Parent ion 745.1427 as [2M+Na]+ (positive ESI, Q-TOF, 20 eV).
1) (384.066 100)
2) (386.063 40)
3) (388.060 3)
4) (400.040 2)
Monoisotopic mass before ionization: 361.0764
Q: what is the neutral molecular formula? C16H16ClN5OS
